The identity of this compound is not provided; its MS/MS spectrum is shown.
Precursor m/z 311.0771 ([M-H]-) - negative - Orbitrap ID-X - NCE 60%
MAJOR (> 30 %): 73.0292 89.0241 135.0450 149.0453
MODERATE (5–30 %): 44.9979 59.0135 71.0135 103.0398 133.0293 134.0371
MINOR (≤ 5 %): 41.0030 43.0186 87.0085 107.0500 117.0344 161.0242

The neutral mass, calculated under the [M-H]- assumption, is 311.0771 + 1.0073 = 312.0844 Da.
Searched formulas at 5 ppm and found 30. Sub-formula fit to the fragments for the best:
C14H16O8 -0.5 ppm, 100%
C10H12F4N4O3 -0.6 ppm, 99%
C9H13N8O3P -1.4 ppm, 100%
C11H16F3N2O3P -2.2 ppm, 99%
C7H13F5N4O4 -4.2 ppm, 97%
Equal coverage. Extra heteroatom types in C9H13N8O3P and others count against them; C14H16O8 stands (-0.5 ppm, RDBE 7).
The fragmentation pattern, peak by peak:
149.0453 C5H9O5-, loss of a caffeoyl unit (C9H6O3)
135.0450 C8H7O2-, loss of C6H8O6
89.0241 C3H5O3-, loss of C11H10O5
73.0292 C3H5O2-, loss of C11H10O6
71.0135 C3H3O2-, loss of C11H12O6
Interpreted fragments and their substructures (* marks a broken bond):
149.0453 *OC(C)(C(=O)O)C(O)CO
135.0450 *C=Cc1ccc(O)c(O)c1
89.0241 *OC(*)(C)C(=O)O
73.0292 *C(*)(C)C(=O)O
Pathway, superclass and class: Shikimates and Phenylpropanoids; Phenylpropanoids (C6-C3); Cinnamic acids and derivatives
Which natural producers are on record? Bidens pilosa
The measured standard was (2S,3S)-2-[(E)-3-(3,4-dihydroxyphenyl)prop-2-enoyl]oxy-3,4-dihydroxy-2-methylbutanoic acid (C14H16O8), SMILES CC(OC(=O)C=Cc1ccc(O)c(O)c1)(C(=O)O)C(O)CO.
